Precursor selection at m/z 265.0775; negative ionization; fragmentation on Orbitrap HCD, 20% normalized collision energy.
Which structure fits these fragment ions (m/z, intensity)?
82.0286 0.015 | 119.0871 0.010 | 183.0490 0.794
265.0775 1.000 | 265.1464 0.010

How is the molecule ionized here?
[M-H]-
Formula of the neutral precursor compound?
C11H14N4O2S
MS2 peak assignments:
183.0490 C9H11O2S-
Degree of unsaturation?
7
Functional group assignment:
sulfonamide; benzene ring
Which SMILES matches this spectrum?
Cc1cc(C)c(S(=O)(=O)Nc2ncn[nH]2)c(C)c1
Assigned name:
2,4,6-trimethyl-N-(1H-1,2,4-triazol-3-yl)benzene-1-sulfonamide
